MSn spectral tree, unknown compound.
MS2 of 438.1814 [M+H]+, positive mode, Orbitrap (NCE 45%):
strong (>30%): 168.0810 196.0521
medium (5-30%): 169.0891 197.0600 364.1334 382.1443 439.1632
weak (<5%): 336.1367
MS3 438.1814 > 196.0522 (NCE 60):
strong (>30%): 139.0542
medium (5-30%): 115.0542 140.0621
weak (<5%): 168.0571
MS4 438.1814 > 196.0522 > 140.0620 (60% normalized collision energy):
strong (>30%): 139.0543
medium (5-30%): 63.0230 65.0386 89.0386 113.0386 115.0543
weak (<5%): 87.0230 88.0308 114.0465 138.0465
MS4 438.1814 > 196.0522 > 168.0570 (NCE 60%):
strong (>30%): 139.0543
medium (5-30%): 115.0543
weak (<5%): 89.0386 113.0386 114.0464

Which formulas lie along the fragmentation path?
C27H24N3O3+ -(C14H16N3O)-> C13H8O2+ -(C2O2)-> C11H8+
C27H24N3O3+ -(C14H16N3O)-> C13H8O2+ -(CO)-> C12H8O+
- what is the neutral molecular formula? C27H23N3O3
- Compound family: Benzene and substituted derivatives / Biphenyls and derivatives
- 2D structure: CN(Cc1cccc(-c2ccncc2)c1)C(=O)Oc1ccc(-c2ccc(C(N)=O)cc2)cc1
